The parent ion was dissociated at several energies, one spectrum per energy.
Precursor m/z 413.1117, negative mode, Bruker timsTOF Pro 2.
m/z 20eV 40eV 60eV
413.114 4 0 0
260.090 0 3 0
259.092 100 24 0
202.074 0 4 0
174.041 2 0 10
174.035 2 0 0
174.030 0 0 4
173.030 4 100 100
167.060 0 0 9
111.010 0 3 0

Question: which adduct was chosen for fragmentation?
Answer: [M-H]-
Question: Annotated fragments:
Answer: 259.092 C14H15N2OS-
Question: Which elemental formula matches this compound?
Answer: C20H22N4O2S2
Question: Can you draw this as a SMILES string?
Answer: Cc1cnc(CNC(=O)Cc2sc(N3CCOCC3)nc2-c2ccccc2)s1
